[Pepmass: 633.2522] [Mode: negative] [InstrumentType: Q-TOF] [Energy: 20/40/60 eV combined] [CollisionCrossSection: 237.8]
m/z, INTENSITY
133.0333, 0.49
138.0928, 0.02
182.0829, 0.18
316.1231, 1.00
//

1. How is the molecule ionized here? [2M-H]-
2. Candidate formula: C14H23NO5S
3. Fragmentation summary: 316.1231 C14H22NO5S-; 182.0829 C9H12NO3-; 133.0333 C5H9O2S-
4. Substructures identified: carboxylic acid, amide, sulfone, piperidine
5. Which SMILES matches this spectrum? O=C(O)C1CCCN(C(=O)CCS(=O)(=O)C2CCCC2)C1
